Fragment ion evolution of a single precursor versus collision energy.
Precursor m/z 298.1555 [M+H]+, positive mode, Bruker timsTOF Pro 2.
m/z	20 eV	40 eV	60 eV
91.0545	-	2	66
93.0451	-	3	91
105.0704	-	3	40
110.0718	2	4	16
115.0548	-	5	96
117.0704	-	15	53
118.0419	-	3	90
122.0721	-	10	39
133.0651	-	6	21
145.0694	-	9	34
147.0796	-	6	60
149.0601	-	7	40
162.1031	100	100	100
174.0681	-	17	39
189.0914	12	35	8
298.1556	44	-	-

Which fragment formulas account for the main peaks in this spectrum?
189.0914 C12H13O2+, 162.1031 C9H12N3+, 149.0601 C9H9O2+, 147.0796 C10H11O+, 133.0651 C9H9O+, 122.0721 C6H8N3+, 118.0419 C6H4N3+, 117.0704 C9H9+
Elemental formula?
C17H19N3O2
Structure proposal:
Cc1ccnc(N2CCCC2c2ccc3c(c2)OCCO3)n1
Q: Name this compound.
2-[2-(2,3-dihydro-1,4-benzodioxin-6-yl)pyrrolidin-1-yl]-4-methylpyrimidine
